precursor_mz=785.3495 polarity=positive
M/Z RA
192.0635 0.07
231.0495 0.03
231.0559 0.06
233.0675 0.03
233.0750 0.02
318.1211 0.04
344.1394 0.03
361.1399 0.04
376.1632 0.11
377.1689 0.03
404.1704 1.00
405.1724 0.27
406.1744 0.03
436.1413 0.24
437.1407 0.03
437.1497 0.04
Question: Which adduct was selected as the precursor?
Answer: [2M+Na]+
Question: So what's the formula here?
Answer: C20H23N5O3
Question: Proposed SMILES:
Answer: COCC1CC(OC)CN1C(=O)c1nnn(-c2cccc3cccnc23)c1C
Question: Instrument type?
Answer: Bruker timsTOF Pro 2
Question: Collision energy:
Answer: stepped 20/40/60 eV
Question: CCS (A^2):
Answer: 273.9
